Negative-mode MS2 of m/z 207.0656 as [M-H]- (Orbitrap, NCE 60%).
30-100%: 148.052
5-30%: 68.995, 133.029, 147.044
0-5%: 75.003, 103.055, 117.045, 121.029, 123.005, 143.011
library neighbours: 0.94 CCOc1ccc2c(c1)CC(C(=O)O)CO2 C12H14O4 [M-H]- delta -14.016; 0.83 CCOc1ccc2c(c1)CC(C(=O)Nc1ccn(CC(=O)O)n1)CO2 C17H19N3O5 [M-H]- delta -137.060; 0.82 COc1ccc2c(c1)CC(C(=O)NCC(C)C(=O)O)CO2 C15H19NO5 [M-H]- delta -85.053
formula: C11H12O4
class: Organoheterocyclic compounds > Benzopyrans
groups: carboxylic acid, methoxy, benzene ring
smiles: COc1ccc2c(c1)CC(C(=O)O)CO2
